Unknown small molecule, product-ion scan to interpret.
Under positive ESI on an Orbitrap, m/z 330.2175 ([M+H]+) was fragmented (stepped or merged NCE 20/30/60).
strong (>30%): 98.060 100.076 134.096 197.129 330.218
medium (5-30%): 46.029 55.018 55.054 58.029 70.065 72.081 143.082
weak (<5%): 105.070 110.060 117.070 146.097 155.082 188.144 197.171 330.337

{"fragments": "197.129 C10H17N2O2+; 134.096 C9H12N+; 100.076 C5H10NO+; 98.060 C5H8NO+; 55.054 C4H7+", "formula": "C19H27N3O2", "rdbe": "8", "groups": "amide; lactam; tertiary amine; benzene ring", "smiles": "CCC(CNC(=O)C1CCCC(=O)N1)N1CCc2ccccc2C1"}
